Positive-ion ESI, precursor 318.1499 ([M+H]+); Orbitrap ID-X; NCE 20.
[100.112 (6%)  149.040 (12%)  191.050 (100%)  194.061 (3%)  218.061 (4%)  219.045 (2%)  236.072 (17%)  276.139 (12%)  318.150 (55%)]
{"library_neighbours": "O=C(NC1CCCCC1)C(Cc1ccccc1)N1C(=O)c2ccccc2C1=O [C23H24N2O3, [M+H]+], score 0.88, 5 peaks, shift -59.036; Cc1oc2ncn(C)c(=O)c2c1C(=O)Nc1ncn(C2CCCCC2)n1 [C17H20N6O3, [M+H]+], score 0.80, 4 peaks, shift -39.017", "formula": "C18H20FNO3", "fragments": "276.139 C16H19FNO2+; 236.072 C12H11FNO3+; 218.061 C12H9FNO2+; 194.061 C10H9FNO2+; 191.050 C11H8FO2+; 149.040 C9H6FO+; 100.112 C6H14N+", "rdbe": "9", "smiles": "C(C)(=O)C1=C(O)C(=O)N(C2CCCCC2)C1c1ccc(F)cc1"}
